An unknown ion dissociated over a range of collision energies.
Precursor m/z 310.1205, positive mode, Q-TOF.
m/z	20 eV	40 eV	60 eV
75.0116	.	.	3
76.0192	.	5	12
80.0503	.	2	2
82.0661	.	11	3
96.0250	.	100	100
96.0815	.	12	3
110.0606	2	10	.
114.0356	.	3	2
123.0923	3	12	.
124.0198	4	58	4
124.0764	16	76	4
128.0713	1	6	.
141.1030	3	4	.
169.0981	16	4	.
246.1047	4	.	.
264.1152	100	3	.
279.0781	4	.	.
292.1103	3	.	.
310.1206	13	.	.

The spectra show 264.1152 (C13H15FN3O2+) as the strongest signal at low energy, with 96.0250 (C5H3FN+) taking its place at high energy.
- PRECURSOR_TYPE: [M+H]+
- Formula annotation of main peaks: 264.1152 C13H15FN3O2+, 124.0198 C6H3FNO+, 110.0606 C6H8NO+, 96.0815 C6H10N+, 96.0250 C5H3FN+, 82.0661 C5H8N+
- From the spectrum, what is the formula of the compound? C14H16FN3O4
- Output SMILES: CNC(=O)C1CCC(C(=O)O)N(C(=O)c2ccc(F)cn2)C1
